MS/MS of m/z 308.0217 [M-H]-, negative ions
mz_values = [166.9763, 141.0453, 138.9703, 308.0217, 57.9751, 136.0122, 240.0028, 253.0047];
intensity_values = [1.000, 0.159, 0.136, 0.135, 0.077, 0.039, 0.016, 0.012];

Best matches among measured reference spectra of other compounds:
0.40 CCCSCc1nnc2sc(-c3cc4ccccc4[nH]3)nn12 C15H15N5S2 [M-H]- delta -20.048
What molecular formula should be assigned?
C12H6F3N5S
Sum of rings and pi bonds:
11
Propose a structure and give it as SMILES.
FC(F)(F)c1nnc2sc(-c3c[nH]c4ccccc34)nn12
Name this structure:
3-[3-(trifluoromethyl)[1,2,4]triazolo[3,4-b][1,3,4]thiadiazol-6-yl]-1H-indole
MS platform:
Orbitrap ID-X
CE:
NCE 30%
